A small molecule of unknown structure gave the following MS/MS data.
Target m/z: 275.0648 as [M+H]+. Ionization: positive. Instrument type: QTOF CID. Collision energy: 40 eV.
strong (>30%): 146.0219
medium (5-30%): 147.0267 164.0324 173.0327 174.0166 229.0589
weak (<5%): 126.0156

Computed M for [M+H]+: 275.0648 - 1.0073 = 274.0575
Of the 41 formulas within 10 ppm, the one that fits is C11H9F3N2O3 (+3.6 ppm, RDBE 7).
Fragment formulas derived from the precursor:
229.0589 C10H8F3N2O+, loss of formic acid (or H2O + CO) (CH2O2)
174.0166 C7H3F3NO+, loss of C4H7NO2
173.0327 C7H4F3N2+, loss of C4H6O3
146.0219 C6H3F3N+, loss of C5H7NO3
Substructures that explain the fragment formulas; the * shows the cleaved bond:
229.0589 *C1(NC(=O)c2ccc(C(F)(F)F)cn2)CC1
174.0166 *C(=O)c1ccc(C(F)(F)F)cn1
146.0219 *c1ccc(C(F)(F)F)cn1
Solution: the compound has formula C11H9F3N2O3 and SMILES O=C(NC1(C(=O)O)CC1)c1ccc(C(F)(F)F)cn1.
